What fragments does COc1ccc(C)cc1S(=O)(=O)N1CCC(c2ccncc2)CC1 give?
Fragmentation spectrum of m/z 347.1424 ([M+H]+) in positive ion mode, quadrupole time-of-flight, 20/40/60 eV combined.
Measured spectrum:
<ms2>
<ion mz="347.144" i="1.00" label="C18H23N2O3S+"/>
<ion mz="120.082" i="0.81" label="C8H10N+"/>
<ion mz="162.116" i="0.10" label="C10H14N2+"/>
<ion mz="106.066" i="0.06" label="C7H8N+"/>
<ion mz="161.108" i="0.03" label="C10H13N2+"/>
<ion mz="132.082" i="0.02" label="C9H10N+"/>
</ms2>
CCS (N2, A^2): 181.9
